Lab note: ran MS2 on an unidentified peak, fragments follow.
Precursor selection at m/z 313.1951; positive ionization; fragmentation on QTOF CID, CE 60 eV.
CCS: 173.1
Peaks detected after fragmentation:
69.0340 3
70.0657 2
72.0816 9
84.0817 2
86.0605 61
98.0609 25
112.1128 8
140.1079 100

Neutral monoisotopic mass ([M+H]+): 313.1951 - 1.0073 = 312.1878 Da
Taking C16H28N2O2S from the 23 candidates at 10 ppm (+2.2 ppm error, RDBE 4).
The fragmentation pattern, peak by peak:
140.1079 C8H14NO+, loss of C8H15NOS
112.1128 C7H14N+, loss of C9H15NO2S
98.0609 C5H8NO+, loss of C11H21NOS
86.0605 C4H8NO+, loss of C12H21NOS
72.0816 C4H10N+, loss of C12H19NO2S; valine immonium
Candidate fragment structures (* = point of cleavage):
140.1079 *C(C(C)C)N1CCCC1=O
86.0605 *N1CCCC1=O
The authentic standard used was 3-methyl-N-[3-(methylsulfanyl)cyclohexyl]-2-(2-oxopyrrolidin-1-yl)butanamide, C16H28N2O2S, SMILES CSC1CCCC(NC(=O)C(C(C)C)N2CCCC2=O)C1.
